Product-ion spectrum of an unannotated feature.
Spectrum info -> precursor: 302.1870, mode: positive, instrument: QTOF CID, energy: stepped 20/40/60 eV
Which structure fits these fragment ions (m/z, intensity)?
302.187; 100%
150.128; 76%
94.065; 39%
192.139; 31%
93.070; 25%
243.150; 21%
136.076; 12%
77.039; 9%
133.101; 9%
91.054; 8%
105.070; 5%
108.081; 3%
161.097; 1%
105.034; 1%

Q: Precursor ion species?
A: [M+H]+
Q: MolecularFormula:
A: C17H23N3O2
Q: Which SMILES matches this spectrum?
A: CC(=O)NC12CC3CC(C1)CC(c1nc(C4CC4)no1)(C3)C2
